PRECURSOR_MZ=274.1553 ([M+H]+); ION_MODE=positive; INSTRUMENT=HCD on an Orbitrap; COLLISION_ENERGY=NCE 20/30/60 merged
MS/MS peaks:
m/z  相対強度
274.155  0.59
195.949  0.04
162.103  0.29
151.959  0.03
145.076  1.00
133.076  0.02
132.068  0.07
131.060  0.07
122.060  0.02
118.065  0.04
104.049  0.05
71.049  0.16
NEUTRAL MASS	273.1477
PRECURSOR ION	C15H20N3O2+
FRAGMENTS	162.103 C9H12N3+; 145.076 C9H9N2+; 132.068 C8H8N2+; 131.060 C8H7N2+; 71.049 C4H7O+
FORMULA	C15H19N3O2
RDBE	8
GROUPS	amide; pyridine
SMILES	C1COC(CC(=O)NCCc2c[nH]c3ncccc23)C1
